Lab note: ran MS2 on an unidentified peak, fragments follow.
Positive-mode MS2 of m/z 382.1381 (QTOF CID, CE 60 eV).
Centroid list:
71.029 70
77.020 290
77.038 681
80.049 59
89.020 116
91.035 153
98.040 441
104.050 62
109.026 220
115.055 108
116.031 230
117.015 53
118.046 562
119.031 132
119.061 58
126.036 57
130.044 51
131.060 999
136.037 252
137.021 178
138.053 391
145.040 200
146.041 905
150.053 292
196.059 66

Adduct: [M+H]+
Formula: C18H18F3N3O3
Smiles: C=CCOCC(=O)N1CCC(c2nc(-c3ccccc3)no2)(C(F)(F)F)C1
Name: 1-[3-(3-phenyl-1,2,4-oxadiazol-5-yl)-3-(trifluoromethyl)pyrrolidin-1-yl]-2-(prop-2-en-1-yloxy)ethan-1-one
